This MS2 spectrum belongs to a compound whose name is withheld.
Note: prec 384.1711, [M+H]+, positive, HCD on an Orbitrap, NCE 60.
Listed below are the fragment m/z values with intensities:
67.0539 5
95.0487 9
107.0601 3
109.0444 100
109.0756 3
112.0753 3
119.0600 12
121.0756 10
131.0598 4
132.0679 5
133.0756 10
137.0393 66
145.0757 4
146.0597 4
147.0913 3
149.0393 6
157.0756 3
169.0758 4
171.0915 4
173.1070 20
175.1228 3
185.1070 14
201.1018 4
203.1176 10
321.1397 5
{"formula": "C21H22FN3O3", "smiles": "NC(=O)C1CCN(c2ccccc2NC(=O)C2Cc3cc(F)ccc3O2)CC1"}
